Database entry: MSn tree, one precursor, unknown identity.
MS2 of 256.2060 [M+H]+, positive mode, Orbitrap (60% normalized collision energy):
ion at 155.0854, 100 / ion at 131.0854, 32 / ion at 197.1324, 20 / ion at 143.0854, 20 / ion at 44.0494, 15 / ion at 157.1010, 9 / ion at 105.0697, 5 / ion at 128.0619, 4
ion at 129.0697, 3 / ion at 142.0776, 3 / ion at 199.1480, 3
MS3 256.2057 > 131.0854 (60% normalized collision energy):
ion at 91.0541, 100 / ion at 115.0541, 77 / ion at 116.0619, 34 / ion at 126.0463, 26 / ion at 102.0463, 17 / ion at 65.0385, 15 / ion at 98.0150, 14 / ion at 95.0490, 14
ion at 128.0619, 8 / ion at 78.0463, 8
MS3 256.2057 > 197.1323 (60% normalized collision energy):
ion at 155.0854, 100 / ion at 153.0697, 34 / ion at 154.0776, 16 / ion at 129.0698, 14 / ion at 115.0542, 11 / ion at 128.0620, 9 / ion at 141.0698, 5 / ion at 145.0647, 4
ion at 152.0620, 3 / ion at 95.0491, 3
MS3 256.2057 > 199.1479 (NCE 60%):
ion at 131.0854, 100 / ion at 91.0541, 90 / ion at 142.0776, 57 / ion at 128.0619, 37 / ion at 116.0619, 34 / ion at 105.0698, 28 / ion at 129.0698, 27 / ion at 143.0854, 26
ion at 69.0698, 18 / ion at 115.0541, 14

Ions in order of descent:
C18H26N+ -(C8H15N)-> C10H11+
C18H26N+ -(C3H9N)-> C15H17+
C18H26N+ -(C3H7N)-> C15H19+
Formula	C18H25N
Class	Morphinans
Name	N,3-Dimethylmorphinan
Smiles	Cc1ccc2c(c1)C13CCCCC1C(C2)N(C)CC3
